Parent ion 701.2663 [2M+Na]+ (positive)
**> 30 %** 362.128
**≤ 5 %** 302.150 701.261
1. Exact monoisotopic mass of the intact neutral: 339.1383
2. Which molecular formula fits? C19H18FN3O2
3. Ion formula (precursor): C38H36F2N6NaO4+
4. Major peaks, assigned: 362.128 C19H18FN3NaO2+
5. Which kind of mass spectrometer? Bruker timsTOF Pro 2
6. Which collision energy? 20 eV
7. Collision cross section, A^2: 260.1
